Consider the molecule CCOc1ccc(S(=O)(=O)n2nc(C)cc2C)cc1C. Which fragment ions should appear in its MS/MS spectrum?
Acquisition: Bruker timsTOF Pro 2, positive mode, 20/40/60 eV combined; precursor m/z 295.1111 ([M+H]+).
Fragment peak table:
faint (0-5%) | 105.0345 [C7H5O+]; 107.0869 [C8H11+]; 120.0580 [C8H8O+]; 295.1125 [C14H19N2O3S+]
moderate (5-30%) | 77.0400 [C6H5+]; 79.0556 [C6H7+]; 105.0711 [C8H9+]; 106.0424 [C7H6O+]; 115.0554 [C9H7+]; 123.0449; 135.0815 [C9H11O+]; 151.0763; 163.0876
intense (30-100%) | 91.0554 [C7H7+]; 199.0430 [C9H11O3S+]
CCS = 167.4
